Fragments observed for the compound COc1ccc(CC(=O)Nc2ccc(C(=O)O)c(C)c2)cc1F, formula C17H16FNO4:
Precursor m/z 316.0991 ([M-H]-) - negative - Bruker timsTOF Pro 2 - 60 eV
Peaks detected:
+++ (above 30% of base peak): [106.0668 [C7H8N-] 124.0322 135.0255 [C8H4FO-] 150.0121 [C8H3FO2-]]
++ (5-30%): [105.0588 [C7H7N-] 115.0186 [C8H3O-] 122.0171 [C7H3FO-]]
+ (below 5%): [89.0401 [C7H5-] 103.0199 132.0458 [C8H6NO-]]
CCS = 168.7
